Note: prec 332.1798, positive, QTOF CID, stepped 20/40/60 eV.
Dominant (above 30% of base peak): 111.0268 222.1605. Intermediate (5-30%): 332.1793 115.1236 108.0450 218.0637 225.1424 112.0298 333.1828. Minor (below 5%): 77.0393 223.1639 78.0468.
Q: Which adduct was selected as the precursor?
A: [M+H]+
Q: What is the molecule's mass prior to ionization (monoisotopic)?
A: 331.1718
Q: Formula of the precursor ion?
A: C18H26N3OS+
Q: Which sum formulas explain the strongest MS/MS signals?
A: 222.1605 C12H20N3O+, 115.1236 C6H15N2+, 111.0268 C6H7S+
Q: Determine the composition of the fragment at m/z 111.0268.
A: C6H7S+
Q: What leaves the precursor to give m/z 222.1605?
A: C6H6S
Q: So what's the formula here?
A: C18H25N3OS
Q: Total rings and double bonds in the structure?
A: 8
Q: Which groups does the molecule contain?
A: amide; tertiary amine; pyrrolidine; thiophene
Q: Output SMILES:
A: Cc1ccc(CN2CCC(CN(C)C(=O)c3c[nH]cc3C)C2)s1
